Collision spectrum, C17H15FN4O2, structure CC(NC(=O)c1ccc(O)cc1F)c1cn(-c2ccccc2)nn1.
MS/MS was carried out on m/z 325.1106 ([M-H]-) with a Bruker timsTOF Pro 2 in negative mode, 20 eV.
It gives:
big peaks [above 30% of base peak]: 325.110,159.093,136.021 | mid-size peaks [5-30%]: 111.025,154.031,180.046,297.104 | small peaks [below 5%]: 254.098,277.098
Ion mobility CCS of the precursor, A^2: 184.3
